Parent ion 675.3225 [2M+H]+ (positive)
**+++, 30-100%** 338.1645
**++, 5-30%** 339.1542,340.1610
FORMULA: C15H23N5O2S
FRAGMENTS: 338.1645 C15H24N5O2S+
RDBE: 7
INSTRUMENT: Bruker timsTOF Pro 2
COLLISION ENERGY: 60 eV
CCS: 251.6
